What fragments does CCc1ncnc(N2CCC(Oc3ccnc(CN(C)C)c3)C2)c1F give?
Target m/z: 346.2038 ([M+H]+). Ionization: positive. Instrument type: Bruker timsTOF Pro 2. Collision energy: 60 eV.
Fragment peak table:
strong (>30%): 125.0518 [C6H6FN2+] 194.1094 [C10H13FN3+] 179.0861 96.0450 [C5H6NO+]
medium (5-30%): 178.0782 [C9H9FN3+] 152.0720 137.0514 [C7H6FN2+] 154.0787 [C7H9FN3+] 142.0782 [C6H9FN3+] 153.1033 [C8H13N2O+] 164.0627 [C8H7FN3+] 192.0941 [C10H11FN3+]
